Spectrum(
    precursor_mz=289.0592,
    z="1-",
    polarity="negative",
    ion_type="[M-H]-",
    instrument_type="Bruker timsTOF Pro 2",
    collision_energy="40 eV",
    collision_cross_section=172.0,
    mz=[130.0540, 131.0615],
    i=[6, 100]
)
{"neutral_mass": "290.0660", "candidate_formulas": "C13H14N4S2 (+1.7 ppm), C8H18O9S (-2.3 ppm), C7H16FN2O7P (-5.0 ppm); 56 CHNOPSFCl formulas within 10 ppm", "formula": "C13H14N4S2", "smiles": "Cc1ccc(Nc2nnc(SCCCC#N)s2)cc1"}
